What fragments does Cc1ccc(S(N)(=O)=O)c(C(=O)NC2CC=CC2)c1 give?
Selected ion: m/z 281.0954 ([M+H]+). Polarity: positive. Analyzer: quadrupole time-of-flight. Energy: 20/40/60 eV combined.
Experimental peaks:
65.040;29 = C5H5+ / 67.055;137 = C5H7+ / 77.040;115 = C6H5+ / 79.055;81 / 89.039;406 = C7H5+ / 91.055;138 = C7H7+ / 105.034;34 = C7H5O+ / 106.065;306 = C7H8N+ / 117.034;527 = C8H5O+ / 123.999;28 = C6H4OS+ / 134.061;654 = C8H8NO+ / 134.991;77 = C7H3OS+ / 142.078;41 / 151.994;70 = C7H4O2S+ / 153.001;61 = C7H5O2S+ / 180.997;107 = C8H5O3S+ / 198.023;957 = C8H8NO3S+ / 200.108;190 = C13H14NO+ / 215.049;898 = C8H11N2O3S+ / 281.096;1000 = C13H17N2O3S+
